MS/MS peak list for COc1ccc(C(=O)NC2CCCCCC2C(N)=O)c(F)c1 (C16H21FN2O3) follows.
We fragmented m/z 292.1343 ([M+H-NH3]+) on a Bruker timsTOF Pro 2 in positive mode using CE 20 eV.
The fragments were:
```
95.085 = 19 [C7H11+]
123.081 = 100 [C8H11O+]
153.035 = 36 [C8H6FO2+]
170.061 = 10 [C8H9FNO2+]
292.134 = 35 [C16H19FNO3+]
```
Ion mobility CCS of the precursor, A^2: 162.8
